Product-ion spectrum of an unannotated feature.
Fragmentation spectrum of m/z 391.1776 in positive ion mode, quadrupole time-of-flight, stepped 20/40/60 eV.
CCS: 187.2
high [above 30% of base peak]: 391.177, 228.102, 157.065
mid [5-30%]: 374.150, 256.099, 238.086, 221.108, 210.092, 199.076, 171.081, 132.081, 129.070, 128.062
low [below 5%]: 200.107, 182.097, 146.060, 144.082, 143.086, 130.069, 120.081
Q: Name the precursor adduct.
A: [M+H]+
Q: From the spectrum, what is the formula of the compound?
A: C22H22N4O3
Q: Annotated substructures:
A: amide; imide; benzene ring; imidazole
Q: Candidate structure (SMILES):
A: O=C(CC1CCC(=O)NC1=O)NCc1cccc(Cn2cnc3ccccc32)c1
